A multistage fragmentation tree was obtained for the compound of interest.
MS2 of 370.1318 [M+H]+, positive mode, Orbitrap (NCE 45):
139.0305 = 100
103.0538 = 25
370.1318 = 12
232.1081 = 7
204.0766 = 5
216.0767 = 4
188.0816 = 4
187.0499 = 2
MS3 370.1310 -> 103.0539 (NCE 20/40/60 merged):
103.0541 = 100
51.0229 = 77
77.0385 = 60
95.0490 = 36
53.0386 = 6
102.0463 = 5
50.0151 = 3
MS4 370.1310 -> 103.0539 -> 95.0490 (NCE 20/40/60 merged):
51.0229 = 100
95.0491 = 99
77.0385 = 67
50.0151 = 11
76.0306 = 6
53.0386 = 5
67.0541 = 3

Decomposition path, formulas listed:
C20H21ClN3O2+ -(C12H14ClN3O2)-> C8H7+
{"formula": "C20H20ClN3O2", "smiles": "CCOc1ccccc1-n1ccnc(NCCc2ccc(Cl)cc2)c1=O"}
